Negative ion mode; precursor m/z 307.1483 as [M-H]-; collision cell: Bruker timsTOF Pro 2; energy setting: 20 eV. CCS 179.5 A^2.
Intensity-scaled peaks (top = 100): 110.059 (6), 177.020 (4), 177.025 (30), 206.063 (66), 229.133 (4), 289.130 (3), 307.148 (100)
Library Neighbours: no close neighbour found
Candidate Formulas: C16H24N2O2S (-0.9 ppm), C14H26FO4P (+1.0 ppm), C11H19F3N6O (-5.4 ppm); 27 CHNOPSFCl formulas within 10 ppm
Formula: C16H24N2O2S
Fragments: 206.063 C11H12NOS-; 177.025 C9H7NOS-; 110.059 C6H8NO-
Name: N-{1-[4-(ethylsulfanyl)phenyl]ethyl}-3-hydroxypiperidine-1-carboxamide
Smiles: CCSc1ccc(C(C)NC(=O)N2CCCC(O)C2)cc1
